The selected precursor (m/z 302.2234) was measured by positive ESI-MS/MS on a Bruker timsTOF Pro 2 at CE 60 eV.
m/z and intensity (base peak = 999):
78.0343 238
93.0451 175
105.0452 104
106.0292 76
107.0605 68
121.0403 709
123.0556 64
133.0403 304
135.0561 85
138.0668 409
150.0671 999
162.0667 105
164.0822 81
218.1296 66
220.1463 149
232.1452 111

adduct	[M+H]+
neutral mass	301.2154
formula	C18H27N3O
fragments	150.0671 C7H8N3O+, 133.0403 C7H5N2O+, 121.0403 C6H5N2O+
smiles	C1CCCCN(c2ccc(C(=O)NC3CCCCC3)cn2)C1
